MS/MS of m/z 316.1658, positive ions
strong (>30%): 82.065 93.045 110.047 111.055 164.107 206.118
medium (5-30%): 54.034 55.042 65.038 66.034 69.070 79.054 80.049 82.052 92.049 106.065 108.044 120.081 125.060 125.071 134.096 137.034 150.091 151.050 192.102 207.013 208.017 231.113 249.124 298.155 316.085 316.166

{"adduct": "[M+H]+", "formula": "C17H21N3O3", "name": "EiM08-38832", "smiles": "COc1ncccc1NC(=O)CC1(n2cccc2)CCOCC1", "instrument": "Orbitrap ID-X, MSn scans merged into one pseudo-MS2", "collision_energy": "NCE 20/30/40/60 merged"}
